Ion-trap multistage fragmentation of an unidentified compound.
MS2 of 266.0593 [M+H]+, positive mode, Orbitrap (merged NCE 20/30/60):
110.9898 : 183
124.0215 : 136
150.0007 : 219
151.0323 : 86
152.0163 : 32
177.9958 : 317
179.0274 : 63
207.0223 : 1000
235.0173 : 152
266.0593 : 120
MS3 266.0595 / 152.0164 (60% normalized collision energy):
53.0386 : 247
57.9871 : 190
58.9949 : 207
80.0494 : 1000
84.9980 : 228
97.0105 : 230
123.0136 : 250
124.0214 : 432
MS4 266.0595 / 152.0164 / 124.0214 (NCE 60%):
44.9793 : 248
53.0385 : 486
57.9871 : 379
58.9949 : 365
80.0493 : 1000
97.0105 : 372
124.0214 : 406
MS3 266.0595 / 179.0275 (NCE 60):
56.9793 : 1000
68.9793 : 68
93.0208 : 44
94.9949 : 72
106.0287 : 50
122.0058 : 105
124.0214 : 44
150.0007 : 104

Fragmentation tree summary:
C11H12N3O3S+, minus C4H6N2O2 gives C7H6NOS+, minus CO gives C6H6NS+
C11H12N3O3S+, minus C3H5NO2 gives C8H7N2OS+
What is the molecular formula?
C11H11N3O3S
2D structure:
CNC(=O)CNC(=O)c1cnc(-c2ccco2)s1
